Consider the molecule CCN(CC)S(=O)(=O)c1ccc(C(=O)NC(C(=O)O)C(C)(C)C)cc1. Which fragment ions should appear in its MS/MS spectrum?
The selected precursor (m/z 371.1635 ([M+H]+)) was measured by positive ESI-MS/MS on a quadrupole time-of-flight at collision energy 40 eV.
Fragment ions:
>30%	105.0341 [C7H5O+] 176.1078 [C11H14NO+] 240.0693 [C11H14NO3S+]
5-30%	77.0387 [C6H5+] 86.0967 [C5H12N+] 92.0171 [C2H6NOS+] 120.0484 [C4H10NOS+] 242.0659
<5%	197.0509 [C9H11NO2S+]
CCS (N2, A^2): 194.4
